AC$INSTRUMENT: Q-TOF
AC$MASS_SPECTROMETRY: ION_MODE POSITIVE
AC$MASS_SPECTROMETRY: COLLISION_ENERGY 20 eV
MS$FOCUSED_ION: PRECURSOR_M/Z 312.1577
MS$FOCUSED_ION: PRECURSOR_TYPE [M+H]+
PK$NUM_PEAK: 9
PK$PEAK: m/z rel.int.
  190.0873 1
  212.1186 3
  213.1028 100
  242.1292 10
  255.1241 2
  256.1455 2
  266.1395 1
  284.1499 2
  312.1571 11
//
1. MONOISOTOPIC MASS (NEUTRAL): 311.1495
2. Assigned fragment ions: 242.1292 C14H16N3O+, 213.1028 C13H13N2O+
3. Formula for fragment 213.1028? C13H13N2O+
4. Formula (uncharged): C15H17N7O
5. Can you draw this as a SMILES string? CC(C)c1cc(C(=O)NCc2nnn[nH]2)nn1-c1ccccc1
